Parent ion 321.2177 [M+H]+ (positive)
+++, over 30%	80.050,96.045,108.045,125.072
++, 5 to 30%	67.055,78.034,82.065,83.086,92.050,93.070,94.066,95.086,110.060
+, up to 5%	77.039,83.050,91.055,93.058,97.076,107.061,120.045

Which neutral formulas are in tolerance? C11H28N8OS (-0.8 ppm), C18H28N2O3 (+1.3 ppm), C11H25FN8O2 (+6.2 ppm), C18H31ClF2 (+6.8 ppm), C16H27F3N2O (+9.0 ppm); 16 CHNOPSFCl formulas within 10 ppm. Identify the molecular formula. C18H28N2O3. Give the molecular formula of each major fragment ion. 125.072 C6H9N2O+, 108.045 C6H6NO+, 96.045 C5H6NO+, 80.050 C5H6N+, 78.034 C5H4N+. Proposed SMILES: CC1(C)COCCC1NCc1ccnc(OC2CCOCC2)c1. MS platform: Bruker timsTOF Pro 2. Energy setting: 60 eV. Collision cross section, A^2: 190.5.
